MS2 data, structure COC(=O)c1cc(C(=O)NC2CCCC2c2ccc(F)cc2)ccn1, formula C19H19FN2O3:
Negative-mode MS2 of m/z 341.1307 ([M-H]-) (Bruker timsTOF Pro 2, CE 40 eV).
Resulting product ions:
77.028/19  121.017/38  136.040/100
CCS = 184.2
